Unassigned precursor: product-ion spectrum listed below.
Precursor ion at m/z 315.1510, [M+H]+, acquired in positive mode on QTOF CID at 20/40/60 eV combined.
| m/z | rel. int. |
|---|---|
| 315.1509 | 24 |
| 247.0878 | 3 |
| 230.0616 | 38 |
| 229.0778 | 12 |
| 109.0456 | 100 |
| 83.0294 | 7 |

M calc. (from [M+H]+): 315.1510 - 1.0073 = 314.1437 Da
Taking C18H19FN2O2 from the 38 candidates at 10 ppm (+2.1 ppm error, RDBE 10).
Assigned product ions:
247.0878 C13H12FN2O2+, loss of C5H8
230.0616 C13H9FNO2+, loss of C5H11N
229.0778 C13H10FN2O+, loss of C5H10O
109.0456 C7H6F+, loss of C11H14N2O2; fluorobenzyl
Likely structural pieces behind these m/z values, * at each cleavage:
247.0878 *NC(=O)c1cccnc1OCc1ccccc1F
230.0616 *C(=O)c1cccnc1OCc1ccccc1F
109.0456 *Cc1ccccc1F
Identified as O=C(NC1CCCC1)c1cccnc1OCc1ccccc1F (molecular formula C18H19FN2O2).
